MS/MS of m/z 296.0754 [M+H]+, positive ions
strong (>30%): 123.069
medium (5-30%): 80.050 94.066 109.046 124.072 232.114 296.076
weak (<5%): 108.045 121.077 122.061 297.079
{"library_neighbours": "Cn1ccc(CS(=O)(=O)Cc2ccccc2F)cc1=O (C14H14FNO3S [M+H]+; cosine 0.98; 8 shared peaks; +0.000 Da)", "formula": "C14H14FNO3S", "precursor_ion": "C14H15FNO3S+", "fragments": "109.046 C7H6F+, 94.066 C6H8N+, 80.050 C5H6N+", "smiles": "Cn1ccc(CS(=O)(=O)Cc2ccc(F)cc2)cc1=O", "instrument": "Bruker timsTOF Pro 2", "collision_energy": "20/40/60 eV combined", "ccs": "166.8"}
